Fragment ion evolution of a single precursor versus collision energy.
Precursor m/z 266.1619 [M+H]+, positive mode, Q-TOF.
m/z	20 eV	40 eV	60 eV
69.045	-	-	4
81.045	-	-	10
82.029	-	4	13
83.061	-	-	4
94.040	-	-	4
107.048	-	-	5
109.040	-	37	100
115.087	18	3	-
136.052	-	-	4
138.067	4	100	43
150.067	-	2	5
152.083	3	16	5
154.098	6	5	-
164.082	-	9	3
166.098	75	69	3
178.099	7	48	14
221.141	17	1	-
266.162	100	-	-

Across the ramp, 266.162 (C12H20N5O2+) is the base peak at the low end and 109.040 (C5H5N2O+) at the high end.
{"fragments": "221.141 C11H17N4O+; 178.099 C9H12N3O+; 166.098 C8H12N3O+; 152.083 C7H10N3O+; 138.067 C6H8N3O+; 115.087 C5H11N2O+; 109.040 C5H5N2O+; 82.029 C4H4NO+", "formula": "C12H19N5O2", "smiles": "c1(N2CCCN(CC(N)=O)CC2)nccc(OC)n1"}
